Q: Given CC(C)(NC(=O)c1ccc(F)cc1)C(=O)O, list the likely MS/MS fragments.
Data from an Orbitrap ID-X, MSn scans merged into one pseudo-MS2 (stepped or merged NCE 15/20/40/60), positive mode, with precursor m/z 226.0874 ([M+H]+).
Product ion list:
(58.0650,27) C3H8N+
(74.0150,13) C6H2+
(75.0228,74) C6H3+
(95.0291,13) C6H4F+
(113.0396,45)
(123.0240,100) C7H4FO+
(180.0820,12) C10H11FNO+
